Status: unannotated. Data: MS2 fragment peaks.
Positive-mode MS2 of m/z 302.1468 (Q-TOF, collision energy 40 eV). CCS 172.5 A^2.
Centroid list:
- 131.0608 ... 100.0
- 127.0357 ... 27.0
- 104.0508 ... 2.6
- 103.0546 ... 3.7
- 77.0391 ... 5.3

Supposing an [M+H]+ ion, M works out to 302.1468 - 1.0073 = 301.1395 Da.
Accurate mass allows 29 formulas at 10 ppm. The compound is C17H17F2N3 (+1.6 ppm, 10 rings plus double bonds).
Reading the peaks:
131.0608 C8H7N2+, loss of C9H11F2N
127.0357 C7H5F2+, loss of C10H13N3
77.0391 C6H5+, loss of C11H13F2N3; phenyl
Bond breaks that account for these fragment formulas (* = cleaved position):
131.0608 *Cc1ccc2cn[nH]c2c1
127.0357 *C(*)c1cc(F)ccc1F
The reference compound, N(Cc1ccc2cn[nH]c2c1)C(CC)c1cc(F)ccc1F, has the formula C17H17F2N3.
